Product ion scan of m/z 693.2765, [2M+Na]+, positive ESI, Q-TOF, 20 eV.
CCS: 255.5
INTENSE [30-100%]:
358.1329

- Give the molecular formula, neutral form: C20H18FN3O
- Formula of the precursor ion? C40H36F2N6NaO2+
- Which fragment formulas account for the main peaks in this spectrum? 358.1329 C20H18FN3NaO+
